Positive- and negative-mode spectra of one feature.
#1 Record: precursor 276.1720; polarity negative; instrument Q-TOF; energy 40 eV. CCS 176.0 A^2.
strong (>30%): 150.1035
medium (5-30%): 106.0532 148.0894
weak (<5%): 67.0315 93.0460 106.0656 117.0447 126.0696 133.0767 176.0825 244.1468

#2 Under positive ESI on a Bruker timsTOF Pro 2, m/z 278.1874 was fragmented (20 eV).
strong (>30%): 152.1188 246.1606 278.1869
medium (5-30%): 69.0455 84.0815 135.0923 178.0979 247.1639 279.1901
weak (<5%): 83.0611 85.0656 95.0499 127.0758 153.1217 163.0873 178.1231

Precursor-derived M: 277.1793 from 276.1720 as [M-H]-; 277.1801 from 278.1874 as [M+H]+.
- Deduce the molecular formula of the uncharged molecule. C15H23N3O2
- Formula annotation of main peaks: from the [M-H]- precursor, 150.1035 C8H12N3-; 148.0894 C8H10N3-; 133.0767 C8H9N2-; 117.0447 C7H5N2-; 106.0532 C6H6N2-
- SMILES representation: C1CCCC(c2ncc[nH]2)N1C(=O)CC1(OC)CCC1
